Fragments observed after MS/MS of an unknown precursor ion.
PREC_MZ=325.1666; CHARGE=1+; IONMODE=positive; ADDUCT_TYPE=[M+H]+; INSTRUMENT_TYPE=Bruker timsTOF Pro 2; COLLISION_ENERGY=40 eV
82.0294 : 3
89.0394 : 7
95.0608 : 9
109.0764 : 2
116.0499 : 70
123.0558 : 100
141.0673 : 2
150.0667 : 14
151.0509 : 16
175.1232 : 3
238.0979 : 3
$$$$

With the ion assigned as [M+H]+, the free molecule has mass 325.1666 - 1.0073 = 324.1593.
Tolerance 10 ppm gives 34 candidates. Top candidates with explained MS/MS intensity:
C15H21FN4O3 -1.4 ppm, 96%
C18H20N4O2 +2.2 ppm, 96%
C16H25N2O3P -2.9 ppm, 92%
C15H24N4O2S -8.2 ppm, 95%
Rather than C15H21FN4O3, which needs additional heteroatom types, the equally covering C18H20N4O2 is selected (+2.2 ppm, RDBE 11).
Going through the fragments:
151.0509 C7H7N2O2+, loss of C11H14N2
150.0667 C7H8N3O+, loss of C11H13NO
123.0558 C6H7N2O+, loss of C12H14N2O
116.0499 C8H6N+, loss of C10H15N3O2
95.0608 C5H7N2+, loss of C13H14N2O2
Substructures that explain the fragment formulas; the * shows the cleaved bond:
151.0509 *C(=O)c1nc(C)c(C)[nH]c1=O
123.0558 *c1nc(C)c(C)[nH]c1=O
116.0499 *Cc1ccc(C#N)cc1
Our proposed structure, CCCN(Cc1ccc(C#N)cc1)C(=O)c1nc(C)c(C)[nH]c1=O, matches the formula C18H20N4O2.
